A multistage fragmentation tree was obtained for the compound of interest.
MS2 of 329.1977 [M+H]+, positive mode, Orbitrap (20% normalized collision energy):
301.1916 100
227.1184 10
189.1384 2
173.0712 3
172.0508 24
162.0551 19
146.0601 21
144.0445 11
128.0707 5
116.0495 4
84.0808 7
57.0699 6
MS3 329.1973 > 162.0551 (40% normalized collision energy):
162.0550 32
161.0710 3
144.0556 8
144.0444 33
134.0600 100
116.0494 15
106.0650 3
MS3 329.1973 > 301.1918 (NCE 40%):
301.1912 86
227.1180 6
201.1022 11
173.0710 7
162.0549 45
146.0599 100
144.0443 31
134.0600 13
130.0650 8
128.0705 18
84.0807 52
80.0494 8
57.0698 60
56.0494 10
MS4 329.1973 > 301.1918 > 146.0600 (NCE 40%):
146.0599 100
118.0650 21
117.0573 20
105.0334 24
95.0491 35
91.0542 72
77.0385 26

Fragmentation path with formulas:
C18H25N4O2+ -(N2)-> C18H25N2O2+ -(C9H17NO)-> C9H8NO+
Candidate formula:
C18H24N4O2
SMILES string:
CC(C)COC1CCN(C(=O)c2ccccc2-n2ccnn2)CC1
